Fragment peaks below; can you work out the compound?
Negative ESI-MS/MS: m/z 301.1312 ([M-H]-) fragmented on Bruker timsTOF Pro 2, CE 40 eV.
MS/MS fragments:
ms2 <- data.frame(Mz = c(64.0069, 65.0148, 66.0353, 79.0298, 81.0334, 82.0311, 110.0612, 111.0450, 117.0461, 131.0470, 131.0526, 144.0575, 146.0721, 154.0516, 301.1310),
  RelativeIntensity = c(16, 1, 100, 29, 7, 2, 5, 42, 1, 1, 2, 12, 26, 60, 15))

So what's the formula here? C15H18N4O3. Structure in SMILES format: Cn1ncc(C(=O)NC2CCC(C(=O)O)C2)c1-n1cccc1.
